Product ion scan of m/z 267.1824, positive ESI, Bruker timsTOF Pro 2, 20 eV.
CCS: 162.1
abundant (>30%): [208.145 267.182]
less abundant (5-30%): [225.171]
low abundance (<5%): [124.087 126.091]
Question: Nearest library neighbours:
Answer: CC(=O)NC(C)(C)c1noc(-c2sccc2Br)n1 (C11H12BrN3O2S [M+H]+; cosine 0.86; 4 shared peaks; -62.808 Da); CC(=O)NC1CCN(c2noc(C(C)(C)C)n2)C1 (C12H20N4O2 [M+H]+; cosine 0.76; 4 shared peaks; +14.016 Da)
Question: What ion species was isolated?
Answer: [M+H]+
Question: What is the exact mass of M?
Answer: 266.1743
Question: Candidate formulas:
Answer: C13H22N4O2 (+3.2 ppm), C8H23ClN8 (+6.4 ppm), C12H26O6 (+8.2 ppm), C10H26N4O2S (-9.5 ppm); 7 CHNOPSFCl formulas within 10 ppm
Question: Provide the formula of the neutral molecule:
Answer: C13H22N4O2
Question: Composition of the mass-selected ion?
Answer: C13H23N4O2+
Question: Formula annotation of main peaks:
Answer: 225.171 C11H21N4O+; 208.145 C11H18N3O+; 124.087 C6H10N3+
Question: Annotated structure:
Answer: CC(=O)NC1CCCN(c2noc(C(C)(C)C)n2)C1
Question: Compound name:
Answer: N-[1-(5-tert-butyl-1,2,4-oxadiazol-3-yl)piperidin-3-yl]acetamide
